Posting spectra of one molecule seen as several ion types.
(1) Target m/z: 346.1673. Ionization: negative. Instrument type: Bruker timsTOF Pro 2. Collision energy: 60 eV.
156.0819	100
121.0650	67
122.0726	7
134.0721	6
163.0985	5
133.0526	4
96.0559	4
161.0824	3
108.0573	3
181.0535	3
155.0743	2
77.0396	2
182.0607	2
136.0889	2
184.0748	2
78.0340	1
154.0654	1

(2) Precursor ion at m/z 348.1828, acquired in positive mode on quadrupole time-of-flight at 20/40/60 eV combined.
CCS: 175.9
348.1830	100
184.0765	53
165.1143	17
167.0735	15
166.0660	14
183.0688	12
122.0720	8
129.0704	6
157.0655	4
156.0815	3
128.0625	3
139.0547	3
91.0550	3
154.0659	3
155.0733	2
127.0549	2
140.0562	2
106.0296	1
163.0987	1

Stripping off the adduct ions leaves 347.1746 from 346.1673 as [M-H]-, 347.1755 from 348.1828 as [M+H]+.
formula: C20H21N5O
fragments: from the [M+H]+ precursor, 184.0765 C12H10NO+, 167.0735 C12H9N+, 166.0660 C12H8N+, 165.1143 C8H13N4+, 122.0720 C6H8N3+
name: 3-benzyl-4-{3-cyclopropyl-5H,6H,7H,8H-[1,2,4]triazolo[4,3-a]pyrazine-7-carbonyl}-1H-pyrrole
smiles: O=C(c1c[nH]cc1Cc1ccccc1)N1CCn2c(nnc2C2CC2)C1
